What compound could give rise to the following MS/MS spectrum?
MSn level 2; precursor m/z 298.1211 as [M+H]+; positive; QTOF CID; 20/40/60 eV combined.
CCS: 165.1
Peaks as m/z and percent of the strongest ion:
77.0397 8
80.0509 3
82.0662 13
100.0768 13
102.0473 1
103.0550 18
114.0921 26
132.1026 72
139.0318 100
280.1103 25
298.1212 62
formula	C15H20ClNO3
name	2-(2-chloro-3-methylphenyl)-1-[(2S,4S)-2-(hydroxymethyl)-4-methoxypyrrolidin-1-yl]ethan-1-one
smiles	COC1CC(CO)N(C(=O)Cc2cccc(C)c2Cl)C1
